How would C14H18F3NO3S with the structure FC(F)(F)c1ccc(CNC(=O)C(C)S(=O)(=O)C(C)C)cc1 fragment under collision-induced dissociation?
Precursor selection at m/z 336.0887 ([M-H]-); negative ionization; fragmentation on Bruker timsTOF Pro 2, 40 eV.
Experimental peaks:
ProductMz | RA | Annotation
:-: | :-: | :-:
63.9630 | 10 | O2S-
93.0018 | 100 | C2H5O2S-
107.0170 | 5 | C3H7O2S-
135.0478 | 5 | C5H11O2S-
145.0264 | 2 | C7H4F3-
210.0738 | 7 | C11H10F2NO-
230.0790 | 2 | 
